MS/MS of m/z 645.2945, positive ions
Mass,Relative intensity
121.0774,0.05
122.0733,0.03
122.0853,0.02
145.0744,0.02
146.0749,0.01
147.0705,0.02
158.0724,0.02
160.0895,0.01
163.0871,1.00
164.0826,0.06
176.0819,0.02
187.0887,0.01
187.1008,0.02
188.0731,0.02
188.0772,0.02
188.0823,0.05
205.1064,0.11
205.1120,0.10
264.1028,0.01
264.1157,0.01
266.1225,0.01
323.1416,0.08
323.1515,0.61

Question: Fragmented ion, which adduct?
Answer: [2M+H]+
Question: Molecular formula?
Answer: C18H18N4O2
Question: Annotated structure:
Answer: CC(=O)Nc1cccc(NCc2noc(Cc3ccccc3)n2)c1
Question: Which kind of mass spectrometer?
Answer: Bruker timsTOF Pro 2
Question: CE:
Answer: 20/40/60 eV combined
Question: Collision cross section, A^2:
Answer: 239.4
